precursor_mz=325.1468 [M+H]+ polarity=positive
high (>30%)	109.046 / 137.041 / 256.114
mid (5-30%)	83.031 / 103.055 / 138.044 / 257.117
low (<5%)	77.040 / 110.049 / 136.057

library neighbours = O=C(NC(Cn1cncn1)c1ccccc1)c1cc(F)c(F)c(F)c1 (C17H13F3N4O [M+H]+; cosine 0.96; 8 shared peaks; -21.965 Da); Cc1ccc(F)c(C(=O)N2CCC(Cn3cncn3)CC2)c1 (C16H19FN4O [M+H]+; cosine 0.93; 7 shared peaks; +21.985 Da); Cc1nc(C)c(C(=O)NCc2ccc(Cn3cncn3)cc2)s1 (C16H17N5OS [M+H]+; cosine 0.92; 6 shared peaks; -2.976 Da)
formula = C18H17FN4O
fragments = 256.114 C16H15FNO+, 137.041 C8H6FO+, 109.046 C7H6F+
smiles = Cc1ccc(C(=O)NC(Cn2cncn2)c2ccccc2)cc1F
instrument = Bruker timsTOF Pro 2
collision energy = stepped 20/40/60 eV
ccs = 261.4
